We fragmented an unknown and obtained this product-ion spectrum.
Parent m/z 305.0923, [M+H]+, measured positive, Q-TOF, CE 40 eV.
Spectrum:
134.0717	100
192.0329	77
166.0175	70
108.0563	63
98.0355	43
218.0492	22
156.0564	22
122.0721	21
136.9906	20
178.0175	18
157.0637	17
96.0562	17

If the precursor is [M+H]+, then M = 305.0923 - 1.0073 = 304.0850 Da.
Candidate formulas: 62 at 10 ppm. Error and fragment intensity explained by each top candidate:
C11H12N8OS -1.5 ppm, 100%
C8H10F2N8O3 +2.1 ppm, 100%
C13H13ClN6O +3.6 ppm, 100%
C12H13N6O2P +4.2 ppm, 100%
C11H12N8OS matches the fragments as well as C13H13ClN6O; still, the formula is C13H13ClN6O (+3.6 ppm, RDBE 10).
Identify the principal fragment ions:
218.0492 C11H9ClN3+, loss of C2H5N3O
192.0329 C9H7ClN3+, loss of C4H7N3O
166.0175 C7H5ClN3+, loss of C6H9N3O
156.0564 C9H6N3+, loss of C4H8ClN3O
136.9906 C6H2ClN2+, loss of C7H12N4O
134.0717 C7H8N3+, loss of C6H6ClN3O
122.0721 C6H8N3+, loss of C7H6ClN3O
108.0563 C5H6N3+, loss of C8H8ClN3O
98.0355 C3H4N3O+, loss of C10H10ClN3
Substructures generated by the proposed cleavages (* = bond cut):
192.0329 *CC(*)CNc1ccc(Cl)c(C#N)n1
166.0175 *CNc1ccc(Cl)c(C#N)n1
136.9906 *c1ccc(Cl)c(C#N)n1
134.0717 *CNc1ccc(*)c(C#N)n1
Pretty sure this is N#Cc1nc(NCC2CCC(c3ncn[nH]3)O2)ccc1Cl - formula checks out as C13H13ClN6O.
